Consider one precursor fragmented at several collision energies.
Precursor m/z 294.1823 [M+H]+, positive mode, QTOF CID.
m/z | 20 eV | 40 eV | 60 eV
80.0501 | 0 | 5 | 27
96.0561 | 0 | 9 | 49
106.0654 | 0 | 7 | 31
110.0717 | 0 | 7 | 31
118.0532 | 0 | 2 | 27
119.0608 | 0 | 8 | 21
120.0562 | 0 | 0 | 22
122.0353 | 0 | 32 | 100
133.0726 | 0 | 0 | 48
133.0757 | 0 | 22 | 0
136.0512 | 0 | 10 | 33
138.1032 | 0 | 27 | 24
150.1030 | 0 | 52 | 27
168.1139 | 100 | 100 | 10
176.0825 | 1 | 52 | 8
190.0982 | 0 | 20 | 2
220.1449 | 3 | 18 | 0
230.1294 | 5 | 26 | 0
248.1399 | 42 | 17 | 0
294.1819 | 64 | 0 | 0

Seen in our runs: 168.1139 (C8H14N3O+) tops the low-energy scan, 122.0353 (C5H4N3O+) tops the high-energy scan.
Q: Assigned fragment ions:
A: 248.1399 C13H18N3O2+; 230.1294 C13H16N3O+; 220.1449 C12H18N3O+; 190.0982 C10H12N3O+; 176.0825 C9H10N3O+; 168.1139 C8H14N3O+; 150.1030 C8H12N3+; 138.1032 C7H12N3+
Q: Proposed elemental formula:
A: C15H23N3O3
Q: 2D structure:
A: CCOC1CC(C(=O)Nc2cc(C3CCOCC3)[nH]n2)C1
Q: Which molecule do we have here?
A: 3-ethoxy-N-[5-(oxan-4-yl)-1H-pyrazol-3-yl]cyclobutane-1-carboxamide
